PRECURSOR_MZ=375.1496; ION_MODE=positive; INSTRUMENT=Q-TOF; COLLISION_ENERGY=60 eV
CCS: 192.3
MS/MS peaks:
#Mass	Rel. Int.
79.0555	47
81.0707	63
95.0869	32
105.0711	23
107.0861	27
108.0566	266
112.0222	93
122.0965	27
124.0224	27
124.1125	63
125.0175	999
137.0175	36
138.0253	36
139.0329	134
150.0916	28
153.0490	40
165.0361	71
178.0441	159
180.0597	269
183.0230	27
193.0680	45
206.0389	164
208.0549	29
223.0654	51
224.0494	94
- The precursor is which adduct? [M+H]+
- Monoisotopic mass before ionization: 374.1413
- Which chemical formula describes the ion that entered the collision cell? C18H23N4O3S+
- Annotate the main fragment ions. 206.0389 C9H8N3OS+, 180.0597 C8H10N3S+, 178.0441 C8H8N3S+, 124.1125 C8H14N+, 81.0707 C6H9+
- Which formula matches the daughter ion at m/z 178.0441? C8H8N3S+
- Anyone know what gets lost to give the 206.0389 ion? C9H15NO2
- What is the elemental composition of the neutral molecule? C18H22N4O3S
- How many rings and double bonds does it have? 10
- Functional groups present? carboxylic acid, amide, pyrrolidine, pyrazole, thiazole
- Structure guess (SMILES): Cc1nc(-c2cnn(C)c2)sc1C(=O)N1C(C(=O)O)CC2CCCCC21
